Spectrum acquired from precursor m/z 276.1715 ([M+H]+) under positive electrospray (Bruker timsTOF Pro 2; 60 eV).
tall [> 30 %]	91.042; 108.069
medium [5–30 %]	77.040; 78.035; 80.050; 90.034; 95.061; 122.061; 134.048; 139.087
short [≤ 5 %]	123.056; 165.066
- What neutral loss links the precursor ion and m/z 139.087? C8H11NO
- So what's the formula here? C15H21N3O2
- Groups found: methoxy; urea; pyridine
- Which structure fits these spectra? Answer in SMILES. COCc1ccnc(NC(=O)NCC2(C3CC3)CC2)c1
